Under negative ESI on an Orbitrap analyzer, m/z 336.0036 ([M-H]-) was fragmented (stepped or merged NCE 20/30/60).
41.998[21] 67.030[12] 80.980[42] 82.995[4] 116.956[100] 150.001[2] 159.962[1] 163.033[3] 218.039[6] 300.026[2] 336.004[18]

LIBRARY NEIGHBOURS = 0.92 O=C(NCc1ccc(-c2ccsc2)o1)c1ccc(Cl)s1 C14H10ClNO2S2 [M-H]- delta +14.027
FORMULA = C14H12ClN3OS2
DIAGNOSTIC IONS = 41.998 = cyanate
SMILES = O=C(NCC(c1cccs1)n1cccn1)c1ccc(Cl)s1
